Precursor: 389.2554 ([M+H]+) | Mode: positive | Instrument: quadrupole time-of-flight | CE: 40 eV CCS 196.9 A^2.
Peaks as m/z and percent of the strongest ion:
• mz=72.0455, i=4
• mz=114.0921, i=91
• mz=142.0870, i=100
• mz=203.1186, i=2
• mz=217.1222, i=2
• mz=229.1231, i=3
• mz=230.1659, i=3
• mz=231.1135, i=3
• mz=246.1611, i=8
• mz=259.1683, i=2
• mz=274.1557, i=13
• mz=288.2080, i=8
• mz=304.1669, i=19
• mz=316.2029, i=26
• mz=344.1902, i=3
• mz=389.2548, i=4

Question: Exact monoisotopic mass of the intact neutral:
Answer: 388.2474
Question: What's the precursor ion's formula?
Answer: C21H33N4O3+
Question: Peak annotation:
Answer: 316.2029 C18H26N3O2+; 142.0870 C7H12NO2+; 114.0921 C6H12NO+
Question: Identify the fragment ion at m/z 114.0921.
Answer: C6H12NO+
Question: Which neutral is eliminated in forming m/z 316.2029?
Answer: C3H7NO
Question: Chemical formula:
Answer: C21H32N4O3
Question: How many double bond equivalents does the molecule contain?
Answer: 8
Question: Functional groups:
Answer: amide; tertiary amine; aniline nitrogen; benzene ring; piperazine
Question: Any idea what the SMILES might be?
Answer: C1(C(=O)N(C)C)CCC(C(=O)Nc2cccc(N3CCN(C(C)C)CC3)c2)O1
Question: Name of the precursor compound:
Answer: (2R,5S)-N2,N2-dimethyl-N5-{3-[4-(propan-2-yl)piperazin-1-yl]phenyl}oxolane-2,5-dicarboxamide
